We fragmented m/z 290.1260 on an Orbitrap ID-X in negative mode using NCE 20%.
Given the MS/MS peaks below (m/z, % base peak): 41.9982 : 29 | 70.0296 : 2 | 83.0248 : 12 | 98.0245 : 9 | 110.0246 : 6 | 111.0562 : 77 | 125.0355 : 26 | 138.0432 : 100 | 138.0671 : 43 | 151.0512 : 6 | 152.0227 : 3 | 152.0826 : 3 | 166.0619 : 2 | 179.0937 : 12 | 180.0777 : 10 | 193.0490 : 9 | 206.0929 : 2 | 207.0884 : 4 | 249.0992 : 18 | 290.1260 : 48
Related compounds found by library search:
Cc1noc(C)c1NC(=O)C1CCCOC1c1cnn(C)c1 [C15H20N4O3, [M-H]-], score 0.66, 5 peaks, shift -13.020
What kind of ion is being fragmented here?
[M-H]-
What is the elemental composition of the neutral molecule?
C13H17N5O3
What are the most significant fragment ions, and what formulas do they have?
249.0992 C11H13N4O3-; 138.0671 C6H8N3O-; 125.0355 C5H5N2O2-; 111.0562 C5H7N2O-; 41.9982 CNO-
Substructures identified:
amide
Structure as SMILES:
Cc1noc(C)c1NC(=O)Cn1nc2n(c1=O)CCCC2
